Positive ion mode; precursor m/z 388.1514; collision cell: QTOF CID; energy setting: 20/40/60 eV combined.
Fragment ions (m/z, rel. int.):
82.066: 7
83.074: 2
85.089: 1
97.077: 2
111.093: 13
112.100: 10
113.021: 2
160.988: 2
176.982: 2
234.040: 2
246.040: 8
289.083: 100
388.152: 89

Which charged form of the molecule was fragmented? [M+H]+
From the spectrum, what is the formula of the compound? C17H23F2N3O3S
What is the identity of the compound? 2-[4-(3,5-difluorobenzenesulfonyl)-1,4-diazepan-1-yl]-1-(pyrrolidin-1-yl)ethan-1-one
Elucidated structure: c1c(F)cc(F)cc1S(=O)(=O)N1CCCN(CC(=O)N2CCCC2)CC1
